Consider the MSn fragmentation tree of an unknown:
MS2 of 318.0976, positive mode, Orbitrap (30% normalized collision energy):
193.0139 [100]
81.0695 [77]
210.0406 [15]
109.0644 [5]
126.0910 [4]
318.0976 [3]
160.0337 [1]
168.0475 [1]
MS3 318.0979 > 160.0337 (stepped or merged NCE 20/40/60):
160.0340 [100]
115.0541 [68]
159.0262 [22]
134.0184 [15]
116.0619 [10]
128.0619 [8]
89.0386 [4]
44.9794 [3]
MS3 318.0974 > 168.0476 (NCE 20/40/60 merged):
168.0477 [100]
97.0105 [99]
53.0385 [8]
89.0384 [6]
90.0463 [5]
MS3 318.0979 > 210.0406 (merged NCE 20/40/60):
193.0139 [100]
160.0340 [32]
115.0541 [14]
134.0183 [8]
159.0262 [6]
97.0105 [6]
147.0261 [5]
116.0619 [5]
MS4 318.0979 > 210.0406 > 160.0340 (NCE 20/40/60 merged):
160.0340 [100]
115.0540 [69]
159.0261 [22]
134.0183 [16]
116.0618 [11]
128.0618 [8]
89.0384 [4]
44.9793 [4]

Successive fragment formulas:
C17H20NOS2+ -(C9H10S)-> C8H10NOS+
C17H20NOS2+ -(C7H8O)-> C10H12NS2+
ADDUCT	[M+H]+
FORMULA	C17H19NOS2
SMILES	O=C(NCCc1ccc(-c2cccs2)s1)C1CC=CCC1
NAME	N-(2-{[2,2'-bithiophene]-5-yl}ethyl)cyclohex-3-ene-1-carboxamide
